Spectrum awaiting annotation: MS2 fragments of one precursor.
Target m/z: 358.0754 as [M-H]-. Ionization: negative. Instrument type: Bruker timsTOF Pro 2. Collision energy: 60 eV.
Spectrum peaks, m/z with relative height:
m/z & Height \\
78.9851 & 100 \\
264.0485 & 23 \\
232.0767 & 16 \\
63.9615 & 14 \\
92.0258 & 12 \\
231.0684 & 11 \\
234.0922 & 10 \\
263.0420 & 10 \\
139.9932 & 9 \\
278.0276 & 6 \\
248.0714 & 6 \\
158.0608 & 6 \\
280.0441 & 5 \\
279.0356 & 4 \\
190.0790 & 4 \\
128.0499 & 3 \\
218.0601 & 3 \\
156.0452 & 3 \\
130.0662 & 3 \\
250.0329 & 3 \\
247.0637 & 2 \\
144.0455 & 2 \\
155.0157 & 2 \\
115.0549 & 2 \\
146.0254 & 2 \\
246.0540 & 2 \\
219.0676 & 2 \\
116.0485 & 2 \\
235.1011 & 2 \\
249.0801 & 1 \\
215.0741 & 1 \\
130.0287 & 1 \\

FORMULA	C18H17NO5S
SMILES	CS(=O)(=O)c1cccc(C(=O)N2Cc3ccccc3CC2C(=O)O)c1
